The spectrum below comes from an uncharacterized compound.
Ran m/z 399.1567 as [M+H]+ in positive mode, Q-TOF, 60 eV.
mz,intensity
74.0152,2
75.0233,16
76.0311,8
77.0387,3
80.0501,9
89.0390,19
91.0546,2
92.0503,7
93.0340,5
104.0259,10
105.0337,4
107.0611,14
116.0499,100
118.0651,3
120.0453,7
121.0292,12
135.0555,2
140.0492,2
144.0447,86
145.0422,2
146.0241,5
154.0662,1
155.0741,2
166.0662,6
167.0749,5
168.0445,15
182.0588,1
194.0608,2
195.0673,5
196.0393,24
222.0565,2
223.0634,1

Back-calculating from [M+H]+, 399.1567 - 1.0073 yields a neutral mass of 398.1494 Da.
Exam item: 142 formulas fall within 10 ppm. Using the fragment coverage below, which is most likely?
C13H20FN10O2P +0.5 ppm, 100%
C22H18N6O2 +0.8 ppm, 100%
C17H21F3N6S -1.6 ppm, 100%
C19H19FN6O3 -2.1 ppm, 100%
Coverage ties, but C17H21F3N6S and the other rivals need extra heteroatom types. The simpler C22H18N6O2 is right (+0.8 ppm; RDBE 17).
So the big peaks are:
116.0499 C8H6N+, loss of C14H13N5O2
107.0611 C6H7N2+, loss of C16H12N4O2
89.0390 C7H5+, loss of C15H14N6O2
80.0501 C5H6N+, loss of C17H13N5O2
75.0233 C6H3+, loss of C16H16N6O2
Cleaved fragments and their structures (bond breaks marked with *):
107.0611 *NCc1ccncc1
80.0501 *c1ccncc1
Hence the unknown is O=C(NCc1ccncc1)c1ccc(NC(=O)c2cccc(-n3ccnn3)c2)cc1, corresponding to C22H18N6O2.
